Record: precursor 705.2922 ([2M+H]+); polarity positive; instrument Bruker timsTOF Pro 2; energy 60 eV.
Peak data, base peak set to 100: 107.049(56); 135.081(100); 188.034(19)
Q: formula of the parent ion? C40H41N4O8+. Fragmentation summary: 188.034 C10H6NO3+; 135.081 C9H11O+; 107.049 C7H7O+. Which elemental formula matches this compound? C20H20N2O4. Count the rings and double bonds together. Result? 12. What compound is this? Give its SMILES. CCOc1ccc(CN(C)C(=O)c2ccc3c(c2)C(=O)N(C)C3=O)cc1.
